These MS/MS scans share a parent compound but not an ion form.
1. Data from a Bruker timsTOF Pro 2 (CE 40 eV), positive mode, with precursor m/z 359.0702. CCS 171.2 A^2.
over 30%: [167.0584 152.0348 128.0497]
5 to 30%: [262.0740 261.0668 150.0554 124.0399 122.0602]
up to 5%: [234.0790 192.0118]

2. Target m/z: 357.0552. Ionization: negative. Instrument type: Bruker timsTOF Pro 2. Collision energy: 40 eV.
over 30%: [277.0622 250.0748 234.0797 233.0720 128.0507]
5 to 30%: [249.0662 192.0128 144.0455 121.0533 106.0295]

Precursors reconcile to 358.0629 from 359.0702 as [M+H]+, 358.0625 from 357.0552 as [M-H]-.
formula: C17H14N2O5S
fragments: from the [M+H]+ precursor, 152.0348 C7H6NO3+, 150.0554 C8H8NO2+, 128.0497 C9H6N+, 124.0399 C6H6NO2+, 122.0602 C7H8NO+
smiles: c1(C(=O)O)ccc(OC)c(NS(=O)(=O)c2cccc3cccnc23)c1
